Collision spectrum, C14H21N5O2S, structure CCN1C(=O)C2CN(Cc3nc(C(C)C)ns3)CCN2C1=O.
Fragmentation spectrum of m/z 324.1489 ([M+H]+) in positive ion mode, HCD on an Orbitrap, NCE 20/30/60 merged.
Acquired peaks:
short [<5%]: [54.0338,70.0651,129.0481,255.0915]
medium [5-30%]: [56.0495,68.0494,125.0709,153.0658,167.0818,324.1485]
tall [>30%]: [97.0760,196.1082]
